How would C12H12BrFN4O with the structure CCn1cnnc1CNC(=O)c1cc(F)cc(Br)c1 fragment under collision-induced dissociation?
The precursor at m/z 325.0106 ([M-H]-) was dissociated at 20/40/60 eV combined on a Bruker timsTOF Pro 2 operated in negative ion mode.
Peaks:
mz 78.919 abundance 818, mz 123.067 abundance 52, mz 215.947 abundance 36, mz 296.980 abundance 381, mz 325.011 abundance 1000
CCS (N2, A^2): 164.6
